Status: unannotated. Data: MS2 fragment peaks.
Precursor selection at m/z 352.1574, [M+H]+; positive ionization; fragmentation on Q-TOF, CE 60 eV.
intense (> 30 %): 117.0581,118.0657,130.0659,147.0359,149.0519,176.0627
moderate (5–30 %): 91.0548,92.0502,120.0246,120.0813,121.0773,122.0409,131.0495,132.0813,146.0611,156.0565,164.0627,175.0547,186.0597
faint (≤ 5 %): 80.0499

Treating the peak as [M+H]+ leaves a neutral of 352.1574 - 1.0073 = 351.1501 Da.
Entry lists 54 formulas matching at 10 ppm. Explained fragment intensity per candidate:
C16H19F2N5O2 -1.6 ppm, 99%
C19H18FN5O +1.7 ppm, 100%
C17H23FN3O2P -3.0 ppm, 99%
C18H23ClFN3O -3.5 ppm, 99%
C16H22FN5OS -7.9 ppm, 99%
Most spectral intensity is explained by C19H18FN5O; it sits at +1.7 ppm with RDBE 13.
Fragment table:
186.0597 C11H7FN2+, loss of C8H12N3O
176.0627 C9H7FN3+, loss of C10H12N2O
164.0627 C8H7FN3+, loss of C11H12N2O
149.0519 C8H6FN2+, loss of C11H13N3O
147.0359 C8H4FN2+, loss of C11H15N3O
146.0611 C9H8NO+, loss of C10H11FN4
132.0813 C9H10N+, loss of C10H9FN4O
131.0495 C9H7O+, loss of C10H12FN5
118.0657 C8H8N+, loss of C11H11FN4O
Substructure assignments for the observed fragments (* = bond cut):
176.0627 *CNc1ncnc2ccc(F)cc12
164.0627 *Nc1ncnc2ccc(F)cc12
149.0519 *c1ncnc2ccc(F)cc12
147.0359 *c1ncnc2ccc(F)cc12
Correct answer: CN1C(=O)CC(CNc2ncnc3ccc(F)cc23)C1c1cccnc1 with formula C19H18FN5O
